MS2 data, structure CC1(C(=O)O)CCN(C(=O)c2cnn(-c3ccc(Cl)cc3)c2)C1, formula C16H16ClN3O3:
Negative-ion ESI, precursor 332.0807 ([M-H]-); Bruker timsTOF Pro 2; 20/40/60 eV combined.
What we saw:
mass=126.012, height=16 | mass=150.012, height=22 | mass=177.023, height=42 = C9H6ClN2- | mass=220.028, height=4 = C10H7ClN3O- | mass=261.079, height=8 | mass=288.091, height=29 = C15H15ClN3O- | mass=302.070, height=3 = C15H13ClN3O2- | mass=332.080, height=100 = C16H15ClN3O3-
CCS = 185.9
